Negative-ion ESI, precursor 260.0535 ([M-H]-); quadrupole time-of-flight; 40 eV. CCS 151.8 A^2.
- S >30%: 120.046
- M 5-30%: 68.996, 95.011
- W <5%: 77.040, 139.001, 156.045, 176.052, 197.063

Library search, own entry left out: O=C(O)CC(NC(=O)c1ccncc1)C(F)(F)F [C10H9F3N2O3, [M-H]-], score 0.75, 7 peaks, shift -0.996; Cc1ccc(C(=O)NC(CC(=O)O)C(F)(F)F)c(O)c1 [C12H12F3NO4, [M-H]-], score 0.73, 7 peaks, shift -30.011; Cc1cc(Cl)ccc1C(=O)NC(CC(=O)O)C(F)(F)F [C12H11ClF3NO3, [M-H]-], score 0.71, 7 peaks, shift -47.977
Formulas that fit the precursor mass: C8H15Cl2F2N3 (-1.3 ppm), C11H10F3NO3 (-1.9 ppm), C8H17ClFNO3S (+2.3 ppm), C7H17FNO4PS (+3.0 ppm), C8H11F4NO4 (-6.3 ppm); 29 CHNOPSFCl formulas within 10 ppm
Formula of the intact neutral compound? C11H10F3NO3
Which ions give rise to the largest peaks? 176.052 C10H7FNO-; 156.045 C10H6NO-; 120.046 C7H6NO-; 95.011 C3H2F3-; 77.040 C6H5-; 68.996 CF3-
Number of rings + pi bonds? 6
In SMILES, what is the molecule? c1cccc(C(=O)NC(CC(=O)O)C(F)(F)F)c1
Molecule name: 4,4,4-trifluoro-3-(phenylformamido)butanoic acid
